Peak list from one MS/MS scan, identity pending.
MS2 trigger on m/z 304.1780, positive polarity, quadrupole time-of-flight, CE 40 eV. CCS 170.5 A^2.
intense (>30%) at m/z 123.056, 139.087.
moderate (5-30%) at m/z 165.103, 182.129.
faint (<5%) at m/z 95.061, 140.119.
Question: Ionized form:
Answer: [M+H]+
Question: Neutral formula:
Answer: C15H21N5O2
Question: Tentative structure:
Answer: O=C(c1n[nH]c(C)c1C)N1CCCC(c2nnc(C)o2)C1C
